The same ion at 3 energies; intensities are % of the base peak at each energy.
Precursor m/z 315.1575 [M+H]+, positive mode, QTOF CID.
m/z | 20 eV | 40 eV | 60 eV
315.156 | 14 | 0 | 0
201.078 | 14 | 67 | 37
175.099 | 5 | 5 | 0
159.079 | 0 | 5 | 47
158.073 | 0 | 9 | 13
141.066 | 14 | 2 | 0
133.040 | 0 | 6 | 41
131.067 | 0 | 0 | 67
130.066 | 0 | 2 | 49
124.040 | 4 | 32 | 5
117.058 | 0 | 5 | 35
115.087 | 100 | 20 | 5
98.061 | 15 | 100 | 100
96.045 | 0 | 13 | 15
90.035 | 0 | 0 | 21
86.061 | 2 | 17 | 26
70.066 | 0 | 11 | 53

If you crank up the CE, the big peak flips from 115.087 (C5H11N2O+) to 98.061 (C5H8NO+).
{"fragments": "201.078 C10H9N4O+; 158.073 C9H8N3+; 141.066 C6H9N2O2+; 133.040 C7H5N2O+; 124.040 C6H6NO2+; 115.087 C5H11N2O+; 98.061 C5H8NO+; 96.045 C5H6NO+", "formula": "C15H18N6O2", "smiles": "NC(=O)C1CCN(C(=O)NCc2ccnc(-n3cccn3)c2)C1"}
